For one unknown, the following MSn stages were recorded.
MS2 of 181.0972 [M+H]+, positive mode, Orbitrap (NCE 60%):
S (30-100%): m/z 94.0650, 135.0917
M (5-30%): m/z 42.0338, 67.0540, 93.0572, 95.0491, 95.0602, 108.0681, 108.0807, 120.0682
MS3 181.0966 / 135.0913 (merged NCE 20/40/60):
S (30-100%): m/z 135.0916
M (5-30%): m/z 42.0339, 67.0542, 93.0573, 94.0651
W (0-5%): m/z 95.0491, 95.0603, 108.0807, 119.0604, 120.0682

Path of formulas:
C9H13N2O2+, minus CH2O2 gives C8H11N2+
Proposed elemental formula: C9H12N2O2. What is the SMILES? Cn1cc2c(n1)CCCC2C(=O)O.
